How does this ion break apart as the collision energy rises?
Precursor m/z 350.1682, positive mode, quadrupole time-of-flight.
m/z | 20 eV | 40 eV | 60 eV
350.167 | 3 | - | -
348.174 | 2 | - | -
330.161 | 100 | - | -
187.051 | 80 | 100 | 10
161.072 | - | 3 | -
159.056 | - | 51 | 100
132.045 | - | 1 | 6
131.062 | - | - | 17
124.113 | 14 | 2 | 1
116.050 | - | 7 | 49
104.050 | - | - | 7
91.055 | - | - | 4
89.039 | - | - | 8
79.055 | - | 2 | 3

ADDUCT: [M+H]+
FRAGMENTS: 330.161 C18H21FN3O2+, 187.051 C10H7N2O2+, 124.113 C8H14N+, 116.050 C8H6N+
FORMULA: C18H21F2N3O2
SMILES: O=C(NCCC1CCC(F)(F)CC1)c1cccc(-n2cc[nH]c2=O)c1
